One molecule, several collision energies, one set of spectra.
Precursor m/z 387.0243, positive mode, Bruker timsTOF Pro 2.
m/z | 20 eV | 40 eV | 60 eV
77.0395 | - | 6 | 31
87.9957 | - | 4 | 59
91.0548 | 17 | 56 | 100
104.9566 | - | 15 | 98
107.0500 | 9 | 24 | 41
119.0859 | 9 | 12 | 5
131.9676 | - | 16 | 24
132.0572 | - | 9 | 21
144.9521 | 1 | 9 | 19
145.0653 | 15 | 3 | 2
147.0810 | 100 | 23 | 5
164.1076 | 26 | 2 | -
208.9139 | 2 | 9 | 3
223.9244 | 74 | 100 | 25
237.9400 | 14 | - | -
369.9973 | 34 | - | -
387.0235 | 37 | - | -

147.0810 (C10H11O+) is most intense at low collision energy but is overtaken by 91.0548 (C7H7+) at high collision energy.
{"adduct": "[M+H]+", "fragments": "369.9973 C15H13ClNO4S2+; 237.9400 C6H5ClNO3S2+; 223.9244 C5H3ClNO3S2+; 164.1076 C10H14NO+; 147.0810 C10H11O+; 145.0653 C10H9O+; 131.9676 C4H3ClNS+; 119.0859 C9H11+", "formula": "C15H15ClN2O4S2", "smiles": "S(N)(=O)(=O)c1sc(Cl)cc1C(=O)N1CC(COc2ccccc2)C1", "name": "5-chloro-3-[3-(phenoxymethyl)azetidine-1-carbonyl]thiophene-2-sulfonamide"}
